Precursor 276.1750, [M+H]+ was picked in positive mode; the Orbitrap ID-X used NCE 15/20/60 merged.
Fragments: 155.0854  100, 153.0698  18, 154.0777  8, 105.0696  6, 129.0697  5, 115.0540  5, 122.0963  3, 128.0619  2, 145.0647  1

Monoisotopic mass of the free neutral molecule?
275.1674
The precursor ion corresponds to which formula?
C20H22N+
Fragmentation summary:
155.0854 C12H11+; 154.0777 C12H10+; 153.0698 C12H9+; 129.0697 C10H9+; 105.0696 C8H9+
Assignment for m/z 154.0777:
C12H10+
Assign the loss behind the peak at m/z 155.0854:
C8H11N
So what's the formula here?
C20H21N
Rings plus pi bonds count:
11
Functional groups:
secondary amine, benzene ring
Inferred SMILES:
CC(NC(C)c1cccc2ccccc12)c1ccccc1
